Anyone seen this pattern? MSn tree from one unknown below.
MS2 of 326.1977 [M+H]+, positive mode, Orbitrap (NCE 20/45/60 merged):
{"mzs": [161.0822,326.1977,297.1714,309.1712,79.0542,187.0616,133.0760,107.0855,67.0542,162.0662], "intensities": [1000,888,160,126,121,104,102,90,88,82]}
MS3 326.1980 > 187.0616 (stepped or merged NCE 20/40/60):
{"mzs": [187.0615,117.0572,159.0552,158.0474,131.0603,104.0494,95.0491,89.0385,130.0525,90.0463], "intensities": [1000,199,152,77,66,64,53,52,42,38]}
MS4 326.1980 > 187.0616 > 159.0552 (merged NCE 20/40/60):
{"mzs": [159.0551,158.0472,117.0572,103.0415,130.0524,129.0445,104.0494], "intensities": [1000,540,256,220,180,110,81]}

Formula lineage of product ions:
C18H24N5O+ -(C9H17N)-> C9H7N4O+ -(N2)-> C9H7N2O+
Predicted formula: C18H23N5O
Which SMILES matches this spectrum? c1ncc(-c2ccn[nH]2)cc1NC(=O)CC1CNC2CCCCC12
